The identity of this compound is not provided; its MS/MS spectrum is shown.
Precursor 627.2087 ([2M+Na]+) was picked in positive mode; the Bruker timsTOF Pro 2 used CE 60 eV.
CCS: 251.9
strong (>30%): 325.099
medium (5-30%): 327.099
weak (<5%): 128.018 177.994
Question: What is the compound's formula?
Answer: C16H18N2O2S
Question: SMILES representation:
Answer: Cc1ccc2c(c1)CCCN2C(=O)Cn1c(C)csc1=O
